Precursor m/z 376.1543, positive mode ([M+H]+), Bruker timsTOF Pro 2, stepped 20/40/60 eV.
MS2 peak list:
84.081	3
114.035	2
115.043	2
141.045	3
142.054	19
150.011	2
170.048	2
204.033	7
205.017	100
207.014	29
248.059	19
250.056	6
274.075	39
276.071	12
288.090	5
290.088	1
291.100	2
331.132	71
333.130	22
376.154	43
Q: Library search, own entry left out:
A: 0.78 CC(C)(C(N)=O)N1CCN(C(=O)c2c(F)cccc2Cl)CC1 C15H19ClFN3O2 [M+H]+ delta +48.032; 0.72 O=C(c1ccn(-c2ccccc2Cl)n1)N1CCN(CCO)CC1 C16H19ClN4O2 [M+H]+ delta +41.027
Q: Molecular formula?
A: C18H22ClN5O2
Q: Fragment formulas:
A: 331.132 C17H20ClN4O+, 288.090 C15H15ClN3O+, 274.075 C14H13ClN3O+, 248.059 C12H11ClN3O+, 205.017 C10H6ClN2O+, 204.033 C10H7ClN3+, 141.045 C9H5N2+
Q: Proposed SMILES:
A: CC(C)(C(N)=O)N1CCN(C(=O)c2ccn(-c3cccc(Cl)c3)n2)CC1
